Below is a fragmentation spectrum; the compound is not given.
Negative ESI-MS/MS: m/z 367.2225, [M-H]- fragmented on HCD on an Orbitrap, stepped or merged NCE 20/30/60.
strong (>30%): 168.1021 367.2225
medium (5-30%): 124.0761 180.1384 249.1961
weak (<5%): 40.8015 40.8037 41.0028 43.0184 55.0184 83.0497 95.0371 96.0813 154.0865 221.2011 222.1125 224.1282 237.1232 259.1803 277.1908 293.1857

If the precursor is [M-H]-, then M = 367.2225 + 1.0073 = 368.2298 Da.
Of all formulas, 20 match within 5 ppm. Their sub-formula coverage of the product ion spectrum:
C12H29FN8O4 +0.5 ppm, 93%
C13H33N6O4P -0.9 ppm, 93%
C17H34F2N2O2S -3.1 ppm, 87%
C15H28N8O3 +3.6 ppm, 94%
C19H32N2O5 -3.7 ppm, 97%
The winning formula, C19H32N2O5, shows a -3.7 ppm deviation and RDBE 5.
Fragments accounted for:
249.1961 C15H25N2O-, loss of C4H6O4
224.1282 C12H18NO3-, loss of C7H13NO2
180.1384 C11H18NO-, loss of C8H13NO4
168.1021 C9H14NO2-, loss of C10H17NO3
124.0761 C7H10NO-, loss of C12H21NO4
96.0813 C6H10N-, loss of C13H21NO5
43.0184 C2H3O-, loss of C17H28N2O4
Thus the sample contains Perindopril (C19H32N2O5), drawn as CCCC(NC(C)C(=O)N1C(C(=O)O)CC2CCCCC21)C(=O)OCC.
